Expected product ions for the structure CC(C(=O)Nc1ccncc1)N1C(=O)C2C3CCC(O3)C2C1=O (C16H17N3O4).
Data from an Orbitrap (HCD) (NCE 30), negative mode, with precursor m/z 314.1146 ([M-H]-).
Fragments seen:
BIG PEAKS (>30%): 166.0503 [C8H8NO3-]	258.0877 [C13H12N3O3-]	270.0877 [C14H12N3O3-]	296.1035 [C16H14N3O3-]. MID-SIZE PEAKS (5-30%): 93.0453 [C5H5N2-]	122.0243 [C6H4NO2-]	138.0555 [C7H8NO2-]	148.0398 [C8H6NO2-]	150.0554 [C8H8NO2-]	164.0824 [C8H10N3O-]	176.0711 [C10H10NO2-]	244.0721 [C12H10N3O3-]	314.1142 [C16H16N3O4-]. SMALL PEAKS (<5%): 110.0242 [C5H4NO2-]	147.0559 [C8H7N2O-]	148.0764 [C9H10NO-]	164.0346 [C8H6NO3-]	190.0617 [C9H8N3O2-]	214.0979 [C12H12N3O-]	271.0947 [C14H13N3O3-].
